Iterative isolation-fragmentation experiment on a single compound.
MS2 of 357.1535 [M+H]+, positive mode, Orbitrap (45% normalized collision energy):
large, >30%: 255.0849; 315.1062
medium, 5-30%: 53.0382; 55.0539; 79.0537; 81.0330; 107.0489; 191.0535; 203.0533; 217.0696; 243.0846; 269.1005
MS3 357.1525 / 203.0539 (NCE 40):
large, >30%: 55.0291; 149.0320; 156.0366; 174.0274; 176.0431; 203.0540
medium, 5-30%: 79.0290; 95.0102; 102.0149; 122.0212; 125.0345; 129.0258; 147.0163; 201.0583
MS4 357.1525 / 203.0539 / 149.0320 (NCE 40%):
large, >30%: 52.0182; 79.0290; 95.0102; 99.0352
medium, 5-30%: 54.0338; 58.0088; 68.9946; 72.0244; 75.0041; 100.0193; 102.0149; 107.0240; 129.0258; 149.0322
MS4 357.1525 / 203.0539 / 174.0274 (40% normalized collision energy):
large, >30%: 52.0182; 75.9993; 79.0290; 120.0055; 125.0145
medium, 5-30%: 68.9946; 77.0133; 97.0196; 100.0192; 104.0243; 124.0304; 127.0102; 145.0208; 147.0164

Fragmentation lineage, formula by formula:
C16H20F3N4O2+, minus C9H14O2 gives C7H6F3N4+, minus C2H2N2 gives C5H4F3N2+
C16H20F3N4O2+, minus C9H14O2 gives C7H6F3N4+, minus CH3N gives C6H3F3N3+
Give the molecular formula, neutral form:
C16H19F3N4O2
What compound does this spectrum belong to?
Ketohexokinase inhibitor 1
Annotated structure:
CC1CCN1c1nc(N2CC3C(CC(=O)O)C3C2)cc(C(F)(F)F)n1
